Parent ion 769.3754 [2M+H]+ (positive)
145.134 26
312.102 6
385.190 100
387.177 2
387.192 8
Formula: C17H28N4O4S
Precursor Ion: C34H57N8O8S2+
Smiles: CNS(=O)(=O)Cc1ccc(CNC(=O)N(C)CC(=O)NC(C)(C)C)cc1
Name: N-tert-butyl-2-{methyl[({4-[(methylsulfamoyl)methyl]phenyl}methyl)carbamoyl]amino}acetamide
Instrument: Bruker timsTOF Pro 2
Collision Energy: 20 eV
Ccs: 273.0
